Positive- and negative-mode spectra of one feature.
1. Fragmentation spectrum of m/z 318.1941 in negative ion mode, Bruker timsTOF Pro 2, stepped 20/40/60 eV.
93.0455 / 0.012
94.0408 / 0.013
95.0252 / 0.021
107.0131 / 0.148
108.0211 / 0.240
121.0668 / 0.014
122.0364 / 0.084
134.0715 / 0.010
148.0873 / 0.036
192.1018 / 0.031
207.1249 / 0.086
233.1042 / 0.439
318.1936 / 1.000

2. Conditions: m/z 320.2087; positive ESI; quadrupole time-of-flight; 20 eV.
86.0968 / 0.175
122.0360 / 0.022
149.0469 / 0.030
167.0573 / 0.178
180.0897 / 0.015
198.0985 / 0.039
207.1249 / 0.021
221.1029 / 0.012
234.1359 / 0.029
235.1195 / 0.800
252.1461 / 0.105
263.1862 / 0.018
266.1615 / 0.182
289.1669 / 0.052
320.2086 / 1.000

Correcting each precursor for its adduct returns 319.2014 from 318.1941 as [M-H]-, 319.2014 from 320.2087 as [M+H]+.
Question: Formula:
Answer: C16H25N5O2
Question: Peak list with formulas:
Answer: from the [M+H]+ precursor, 266.1615 C12H20N5O2+; 252.1461 C11H18N5O2+; 235.1195 C11H15N4O2+; 167.0573 C6H7N4O2+; 86.0968 C5H12N+
Question: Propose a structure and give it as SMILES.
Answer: CN(C(=O)Nc1cnn(CC(=O)NC2CCCC2)c1)C1CCC1
Question: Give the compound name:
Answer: 2-(4-{[cyclobutyl(methyl)carbamoyl]amino}-1H-pyrazol-1-yl)-N-cyclopentylacetamide
